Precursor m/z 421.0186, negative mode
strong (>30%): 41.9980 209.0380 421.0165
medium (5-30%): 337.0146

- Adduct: [M-H]-
- State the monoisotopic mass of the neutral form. 422.0259
- Formulas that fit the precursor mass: C19H16Cl2N2O3S (0.0 ppm), C11H16FO14P (-0.7 ppm), C10H16Cl2N4O10 (+3.6 ppm), C12H13Cl2FN8O2S (+3.7 ppm), C15H15Cl2F2N4O2P (-4.5 ppm); 169 CHNOPSFCl formulas within 5 ppm
- Chemical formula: C19H16Cl2N2O3S
- Fragment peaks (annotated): 337.0146 C15H11Cl2N2O3-, 41.9980 CNO-
- Connectivity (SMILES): c1(Cl)cc(-c2ccc(C(=O)NCCCNC(=O)c3cccs3)o2)ccc1Cl
- MS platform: Orbitrap ID-X
- CE: 20% (normalized)
